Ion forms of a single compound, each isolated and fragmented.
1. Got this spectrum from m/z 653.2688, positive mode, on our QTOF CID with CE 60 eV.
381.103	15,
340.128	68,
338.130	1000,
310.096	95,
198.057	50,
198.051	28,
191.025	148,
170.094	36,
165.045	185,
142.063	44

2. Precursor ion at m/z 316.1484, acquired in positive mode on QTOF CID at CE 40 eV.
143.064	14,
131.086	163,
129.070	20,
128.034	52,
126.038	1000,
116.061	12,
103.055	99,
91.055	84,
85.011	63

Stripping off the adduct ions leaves 315.1398 from 653.2688 as [2M+Na]+; 315.1411 from 316.1484 as [M+H]+.
{"formula": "C17H21N3OS", "fragments": "from the [M+H]+ precursor, 131.086 C10H11+; 126.038 C6H8NS+; 103.055 C8H7+; 91.055 C7H7+", "smiles": "Cc1nc(C(C)NC(=O)NC2(c3ccccc3)CCC2)cs1"}
